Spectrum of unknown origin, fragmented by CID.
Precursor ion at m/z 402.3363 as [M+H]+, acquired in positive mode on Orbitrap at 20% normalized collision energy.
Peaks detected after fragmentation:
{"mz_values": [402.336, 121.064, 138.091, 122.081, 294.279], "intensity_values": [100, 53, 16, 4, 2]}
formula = C26H43NO2
groups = amide, methoxy, benzene ring, long alkyl chain
smiles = CCCCCCCCC=CCCCCCCCC(=O)NCc1cccc(OC)c1
name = (9Z)-N-[(3-Methoxyphenyl)methyl]-9-octadecenamide
reported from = Lepidium meyenii
